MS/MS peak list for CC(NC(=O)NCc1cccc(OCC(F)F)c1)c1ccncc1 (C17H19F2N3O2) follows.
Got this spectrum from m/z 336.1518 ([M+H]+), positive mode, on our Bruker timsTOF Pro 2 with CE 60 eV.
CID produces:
77.0388 (96), 78.0338 (37), 79.0419 (1000), 80.0497 (811), 91.0543 (124), 93.0574 (31), 94.0655 (221), 104.0495 (40), 106.0528 (646), 106.0654 (493), 107.0497 (106), 107.0676 (588), 108.0775 (34), 121.0764 (529), 122.0601 (59), 124.0145 (34), 134.0480 (826), 139.0376 (32), 149.0716 (673), 171.0619 (251)
Collision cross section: 169.1
